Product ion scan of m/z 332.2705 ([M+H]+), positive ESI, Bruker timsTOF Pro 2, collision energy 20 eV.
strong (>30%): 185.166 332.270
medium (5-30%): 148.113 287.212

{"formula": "C20H33N3O", "fragments": "287.212 C18H27N2O+, 185.166 C10H21N2O+, 148.113 C10H14N+", "name": "N-[1-(dimethylamino)-4,4-dimethylpentan-3-yl]-2,3,4,5-tetrahydro-1H-3-benzazepine-3-carboxamide", "smiles": "CN(C)CCC(NC(=O)N1CCc2ccccc2CC1)C(C)(C)C"}
